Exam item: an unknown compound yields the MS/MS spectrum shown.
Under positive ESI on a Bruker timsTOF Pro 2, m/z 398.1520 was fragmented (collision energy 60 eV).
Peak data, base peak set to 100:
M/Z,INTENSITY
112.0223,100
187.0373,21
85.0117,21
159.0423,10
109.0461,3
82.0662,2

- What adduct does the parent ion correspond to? [M+H]+
- Elemental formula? C19H22F3N3OS
- Annotation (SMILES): Cc1ccc(C(=O)N(Cc2scnc2C)CC2CCNC2)cc1C(F)(F)F
